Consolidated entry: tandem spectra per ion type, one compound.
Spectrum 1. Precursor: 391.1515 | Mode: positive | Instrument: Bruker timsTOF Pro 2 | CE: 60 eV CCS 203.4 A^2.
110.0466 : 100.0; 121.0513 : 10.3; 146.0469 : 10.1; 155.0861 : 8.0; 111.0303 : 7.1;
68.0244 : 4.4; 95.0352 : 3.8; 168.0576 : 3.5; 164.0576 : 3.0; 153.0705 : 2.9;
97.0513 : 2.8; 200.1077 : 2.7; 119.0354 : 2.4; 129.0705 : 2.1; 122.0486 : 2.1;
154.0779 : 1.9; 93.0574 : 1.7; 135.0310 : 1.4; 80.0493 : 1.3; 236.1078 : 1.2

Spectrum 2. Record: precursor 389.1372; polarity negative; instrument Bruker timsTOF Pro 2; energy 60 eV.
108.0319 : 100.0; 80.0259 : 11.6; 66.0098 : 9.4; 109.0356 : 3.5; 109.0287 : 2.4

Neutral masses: 390.1442 from 391.1515 as [M+H]+; 390.1445 from 389.1372 as [M-H]-.
formula: C20H18N6O3
fragments: from the [M-H]- precursor, 108.0319 C3H2N5-, 66.0098 C2N3-
smiles: Cc1cccc(Oc2cccc(NC(=O)CCc3nc(-c4nnc[nH]4)no3)c2)c1
